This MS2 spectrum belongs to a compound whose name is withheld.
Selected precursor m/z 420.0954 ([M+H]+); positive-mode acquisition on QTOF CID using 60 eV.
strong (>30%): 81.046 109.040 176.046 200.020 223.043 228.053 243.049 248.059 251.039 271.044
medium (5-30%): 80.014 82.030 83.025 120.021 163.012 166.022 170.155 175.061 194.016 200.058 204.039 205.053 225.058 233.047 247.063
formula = C15H16F3N5O4S
smiles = COc1ccc(-n2ncc(C(=O)NC3CS(=O)(=O)C3(C)C)c2C(F)(F)F)nn1
